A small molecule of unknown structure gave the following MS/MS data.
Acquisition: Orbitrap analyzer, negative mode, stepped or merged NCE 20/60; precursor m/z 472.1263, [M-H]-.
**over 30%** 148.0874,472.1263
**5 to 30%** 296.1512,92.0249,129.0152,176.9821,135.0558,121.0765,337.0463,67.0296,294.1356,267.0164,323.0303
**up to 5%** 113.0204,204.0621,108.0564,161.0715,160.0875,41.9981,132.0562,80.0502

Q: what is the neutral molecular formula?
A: C22H21F2N5O3S
Q: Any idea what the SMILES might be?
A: Nc1nccc(C2CCCN(C(=O)c3cccc(NS(=O)(=O)c4ccc(F)c(F)c4)c3)C2)n1
